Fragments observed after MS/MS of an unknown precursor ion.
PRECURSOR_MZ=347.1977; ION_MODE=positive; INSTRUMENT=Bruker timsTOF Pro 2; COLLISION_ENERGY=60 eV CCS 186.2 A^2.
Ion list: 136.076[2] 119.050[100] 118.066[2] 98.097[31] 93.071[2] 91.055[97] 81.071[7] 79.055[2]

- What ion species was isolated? [M+H]+
- Assigned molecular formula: C19H26N2O4
- Enter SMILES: COC(=O)C1(NC(=O)CCNC(=O)c2ccccc2C)CCCCC1
